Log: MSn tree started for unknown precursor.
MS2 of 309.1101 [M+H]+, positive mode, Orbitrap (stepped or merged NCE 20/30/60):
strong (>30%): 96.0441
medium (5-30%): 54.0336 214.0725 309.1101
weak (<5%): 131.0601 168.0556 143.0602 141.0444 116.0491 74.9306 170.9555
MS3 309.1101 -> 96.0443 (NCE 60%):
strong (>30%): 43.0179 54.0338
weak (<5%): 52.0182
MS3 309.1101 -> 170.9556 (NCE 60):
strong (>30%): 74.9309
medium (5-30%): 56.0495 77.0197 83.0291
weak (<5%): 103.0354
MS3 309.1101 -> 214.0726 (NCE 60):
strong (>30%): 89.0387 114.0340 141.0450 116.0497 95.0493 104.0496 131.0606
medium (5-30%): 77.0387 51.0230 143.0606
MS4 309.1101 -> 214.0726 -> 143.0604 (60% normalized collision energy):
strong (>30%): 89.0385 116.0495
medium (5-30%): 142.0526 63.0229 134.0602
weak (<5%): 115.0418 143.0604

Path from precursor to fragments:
C15H13N6O2+ -(C10H7N5O)-> C5H6NO+
C15H13N6O2+ -(C5H5NO)-> C10H8N5O+
What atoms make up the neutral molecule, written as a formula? C15H12N6O2
Report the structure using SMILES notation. Cc1cnc(Cn2cnc3c(nnn3-c3ccccc3)c2=O)o1
